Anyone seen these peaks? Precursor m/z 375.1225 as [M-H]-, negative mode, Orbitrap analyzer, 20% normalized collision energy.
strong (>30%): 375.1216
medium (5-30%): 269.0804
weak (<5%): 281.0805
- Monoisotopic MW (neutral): 376.1311
- Which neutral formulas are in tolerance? C10H23Cl2FN8O2 (-1.9 ppm), C23H20O5 (-3.4 ppm), C12H25FN2O8S (-4.8 ppm); 64 CHNOPSFCl formulas within 5 ppm
- From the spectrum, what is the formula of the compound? C23H20O5
- Fragment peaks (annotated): 281.0805 C17H13O4-, 269.0804 C16H13O4-
- Substructures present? ketone, phenol, methoxy, benzene ring
- Suggested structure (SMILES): COc1cc(O)c(Cc2ccccc2O)c(O)c1C(=O)C=Cc1ccccc1
